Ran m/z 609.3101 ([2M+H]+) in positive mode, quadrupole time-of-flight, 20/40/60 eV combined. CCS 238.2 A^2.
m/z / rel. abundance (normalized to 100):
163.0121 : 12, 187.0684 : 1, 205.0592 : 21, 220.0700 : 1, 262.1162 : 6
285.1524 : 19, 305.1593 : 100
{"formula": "C13H19F3N4O", "precursor_ion": "C26H39F6N8O2+", "fragments": "285.1524 C13H19F2N4O+, 262.1162 C11H15F3N3O+", "smiles": "CC(C)n1ncc(C(=O)N2CCCNCC2)c1C(F)(F)F"}
